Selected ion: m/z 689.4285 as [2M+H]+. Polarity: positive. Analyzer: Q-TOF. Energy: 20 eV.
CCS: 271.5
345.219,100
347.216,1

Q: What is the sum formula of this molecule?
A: C20H28N2O3
Q: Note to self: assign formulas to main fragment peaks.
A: 345.219 C20H29N2O3+
